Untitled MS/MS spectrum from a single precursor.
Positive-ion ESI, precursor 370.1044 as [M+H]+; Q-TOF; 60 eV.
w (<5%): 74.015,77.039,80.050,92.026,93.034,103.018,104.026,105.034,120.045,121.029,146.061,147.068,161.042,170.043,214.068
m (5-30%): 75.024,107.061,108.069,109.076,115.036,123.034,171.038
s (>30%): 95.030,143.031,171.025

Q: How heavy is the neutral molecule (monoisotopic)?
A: 369.0959
Q: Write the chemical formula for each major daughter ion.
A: 171.025 C8H5F2O2+, 143.031 C7H5F2O+, 109.076 C6H9N2+, 108.069 C6H8N2+, 95.030 C6H4F+
Q: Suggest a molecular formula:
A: C16H17F2N3O3S
Q: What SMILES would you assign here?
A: Cn1cc(C2CS(=O)CCN2C(=O)c2cccc(OC(F)F)c2)cn1
